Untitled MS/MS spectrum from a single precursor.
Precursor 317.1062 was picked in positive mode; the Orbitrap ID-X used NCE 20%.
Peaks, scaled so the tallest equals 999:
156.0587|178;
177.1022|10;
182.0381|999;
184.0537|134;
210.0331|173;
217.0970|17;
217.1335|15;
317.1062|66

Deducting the [M+H]+ adduct from the precursor gives 317.1062 - 1.0073 = 316.0989 Da.
Q: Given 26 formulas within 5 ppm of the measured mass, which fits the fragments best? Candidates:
C14H18ClFN2O3 -0.2 ppm, 99%
C13H18FN2O4P +0.3 ppm, 100%
C15H16N4O2S -1.5 ppm, 100%
C10H19F2N2O5P -3.3 ppm, 99%
Tie-break: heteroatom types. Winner C15H16N4O2S (-1.5 ppm, RDBE 10); runner-up C13H18FN2O4P needs more element kinds.
Proposed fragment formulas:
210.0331 C8H8N3O2S+, loss of C7H9N
184.0537 C7H10N3OS+, loss of C8H7NO
182.0381 C7H8N3OS+, loss of C8H9NO
156.0587 C6H10N3S+, loss of C9H7NO2
Putative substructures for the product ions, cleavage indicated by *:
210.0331 *C(=O)N1CCN(c2nccs2)C(=O)C1
184.0537 *N1CCN(c2nccs2)C(=O)C1
182.0381 *N1CCN(c2nccs2)C(=O)C1
These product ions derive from c1ccc(NC(=O)N2CCN(c3nccs3)C(=O)C2)c(C)c1, molecular formula C15H16N4O2S.
